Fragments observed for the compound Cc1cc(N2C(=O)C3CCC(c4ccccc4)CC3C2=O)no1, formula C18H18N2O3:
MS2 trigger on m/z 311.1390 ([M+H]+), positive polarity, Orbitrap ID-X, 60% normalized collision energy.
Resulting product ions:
+++ (>30%): 69.9923 [C2NO2+]	91.0543 [C7H7+]	99.0554 [C4H7N2O+]	117.0700 [C9H9+]	125.0347 [C5H5N2O2+]	129.0700 [C10H9+]
++ (5-30%): 82.0287 [C4H4NO+]	115.0544 [C9H7+]
